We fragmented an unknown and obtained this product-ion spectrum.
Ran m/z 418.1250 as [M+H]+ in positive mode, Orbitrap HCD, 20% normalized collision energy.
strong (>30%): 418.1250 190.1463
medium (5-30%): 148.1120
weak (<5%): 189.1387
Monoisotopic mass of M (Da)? 417.1181
Ion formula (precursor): C20H24N3O3S2+
Single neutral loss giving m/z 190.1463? C8H6NO3S2
Formula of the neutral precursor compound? C20H23N3O3S2
Degrees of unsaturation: 11
Identify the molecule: 1-(2,4-DIMETHYLPHENYL)-4-{[4-(3-METHYL-1,2-OXAZOL-5-YL)THIOPHEN-2-YL]SULFONYL}PIPERAZINE
Q: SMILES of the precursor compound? n1oc(-c2csc(S(=O)(=O)N3CCN(c4ccc(C)cc4C)CC3)c2)cc1C
